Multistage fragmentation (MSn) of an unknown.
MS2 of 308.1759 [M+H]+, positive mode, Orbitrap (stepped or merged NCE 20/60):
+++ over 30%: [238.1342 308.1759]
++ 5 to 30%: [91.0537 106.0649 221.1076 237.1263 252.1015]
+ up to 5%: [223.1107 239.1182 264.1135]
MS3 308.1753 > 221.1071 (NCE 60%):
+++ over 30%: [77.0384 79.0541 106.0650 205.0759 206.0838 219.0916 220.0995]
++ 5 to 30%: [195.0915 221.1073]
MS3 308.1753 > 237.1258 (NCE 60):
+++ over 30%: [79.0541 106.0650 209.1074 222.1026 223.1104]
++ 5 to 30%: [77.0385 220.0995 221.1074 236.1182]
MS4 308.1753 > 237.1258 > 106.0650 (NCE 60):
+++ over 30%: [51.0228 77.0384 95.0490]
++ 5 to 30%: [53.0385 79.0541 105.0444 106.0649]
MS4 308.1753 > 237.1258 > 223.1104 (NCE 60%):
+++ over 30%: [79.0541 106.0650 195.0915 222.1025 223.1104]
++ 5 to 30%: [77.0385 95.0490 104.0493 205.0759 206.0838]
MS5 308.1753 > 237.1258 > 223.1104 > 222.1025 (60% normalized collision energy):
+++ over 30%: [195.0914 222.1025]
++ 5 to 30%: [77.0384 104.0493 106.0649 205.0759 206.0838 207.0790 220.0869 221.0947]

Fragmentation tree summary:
C19H22N3O+ -(C4H9NO)-> C15H13N2+
C19H22N3O+ -(C4H7O)-> C15H15N3+ -(C8H7N2)-> C7H8N+
C19H22N3O+ -(C4H7O)-> C15H15N3+ -(CH2)-> C14H13N3+ -(H)-> C14H12N3+
FORMULA	C19H21N3O
SMILES	CCCC(=O)Nc1cc(-c2nc3ccc(C)cc3[nH]2)ccc1C
NAME	N-[2-METHYL-5-(6-METHYL-1H-1,3-BENZODIAZOL-2-YL)PHENYL]BUTANAMIDE
